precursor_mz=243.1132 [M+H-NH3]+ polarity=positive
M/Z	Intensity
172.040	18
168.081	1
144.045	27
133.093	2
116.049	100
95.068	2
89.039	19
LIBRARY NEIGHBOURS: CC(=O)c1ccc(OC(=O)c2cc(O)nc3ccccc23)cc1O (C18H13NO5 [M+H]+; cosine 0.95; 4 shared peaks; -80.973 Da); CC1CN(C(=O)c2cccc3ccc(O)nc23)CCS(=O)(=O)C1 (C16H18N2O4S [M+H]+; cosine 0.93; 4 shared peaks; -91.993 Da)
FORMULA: C14H17N3O2
FRAGMENTS: 172.040 C10H6NO2+; 144.045 C9H6NO+; 116.049 C8H6N+
SMILES: CC(C)(N)CNC(=O)c1coc(-c2ccccc2)n1
INSTRUMENT: Bruker timsTOF Pro 2
COLLISION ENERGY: 40 eV
CCS: 159.8
